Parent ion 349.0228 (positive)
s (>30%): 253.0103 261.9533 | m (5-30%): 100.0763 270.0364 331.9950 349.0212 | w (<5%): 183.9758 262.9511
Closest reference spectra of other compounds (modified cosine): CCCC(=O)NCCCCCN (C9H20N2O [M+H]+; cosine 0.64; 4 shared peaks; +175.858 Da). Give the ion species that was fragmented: [M+H]+. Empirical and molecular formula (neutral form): C12H17BrN2O3S. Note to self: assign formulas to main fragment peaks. 331.9950 C12H15BrNO3S+; 270.0364 C11H15BrN2O+; 261.9533 C8H9BrNO2S+; 253.0103 C11H12BrNO+; 100.0763 C5H10NO+. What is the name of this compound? 3-[(2-bromo-6-methanesulfonylphenyl)amino]-2,2-dimethylpropanamide. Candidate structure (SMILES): CC(C)(CNc1c(Br)cccc1S(C)(=O)=O)C(N)=O. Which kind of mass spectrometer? Bruker timsTOF Pro 2. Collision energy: 20 eV. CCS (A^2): 163.3.
